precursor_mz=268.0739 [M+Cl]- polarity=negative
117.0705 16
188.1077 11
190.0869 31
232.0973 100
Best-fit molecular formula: C13H15NO3
Equivalents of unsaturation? 7
Annotation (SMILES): CC(=O)N1CCc2ccccc2C1CC(=O)O
MS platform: Orbitrap ID-X
Which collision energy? merged NCE 15/20/60
